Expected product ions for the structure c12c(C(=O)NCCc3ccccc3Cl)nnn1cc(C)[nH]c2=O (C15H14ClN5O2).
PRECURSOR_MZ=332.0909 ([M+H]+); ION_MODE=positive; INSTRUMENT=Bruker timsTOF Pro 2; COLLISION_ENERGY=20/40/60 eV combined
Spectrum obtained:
151.0509:100 95.0607:78 123.0559:68 103.0546:65[C8H7+] 154.0424:48[C8H9ClN+] 139.0315:38[C8H8Cl+] 276.0905:30 332.0911:29[C15H15ClN5O2+]
